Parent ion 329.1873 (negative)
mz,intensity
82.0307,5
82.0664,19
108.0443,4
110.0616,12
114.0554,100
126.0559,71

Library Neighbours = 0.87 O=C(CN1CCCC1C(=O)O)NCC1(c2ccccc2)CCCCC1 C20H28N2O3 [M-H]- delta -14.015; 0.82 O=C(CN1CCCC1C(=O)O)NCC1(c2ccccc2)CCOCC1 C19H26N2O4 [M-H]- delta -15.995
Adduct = [M-H]-
Neutral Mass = 330.1943
Candidate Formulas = C19H26N2O3 (+0.7 ppm), C17H31O4P (-4.3 ppm), C17H23FN6 (-6.8 ppm), C15H22N8O (+8.8 ppm); 25 CHNOPSFCl formulas within 10 ppm
Formula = C19H26N2O3
Fragments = 126.0559 C6H8NO2-; 114.0554 C5H8NO2-; 110.0616 C6H8NO-; 108.0443 C6H6NO-; 82.0664 C5H8N-; 82.0307 C4H4NO-
Rdbe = 8
Smiles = O=C(CN1CCCC1C(=O)O)NCC1(c2ccccc2)CCCC1
Instrument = Bruker timsTOF Pro 2
Collision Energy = 60 eV
Ccs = 264.5
